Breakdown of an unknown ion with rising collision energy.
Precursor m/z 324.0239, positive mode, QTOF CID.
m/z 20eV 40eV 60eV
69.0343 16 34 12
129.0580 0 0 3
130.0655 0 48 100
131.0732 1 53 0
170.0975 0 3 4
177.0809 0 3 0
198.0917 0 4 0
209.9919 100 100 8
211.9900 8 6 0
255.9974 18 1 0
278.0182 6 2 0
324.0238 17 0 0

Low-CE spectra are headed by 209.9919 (C9H9BrN+); high-CE spectra are headed by 130.0655 (C9H8N+).
ADDUCT	[M+H]+
FORMULA	C14H14BrNO3
SMILES	O=C(O)C1CCN(C(=O)C2CC2)c2ccc(Br)cc21
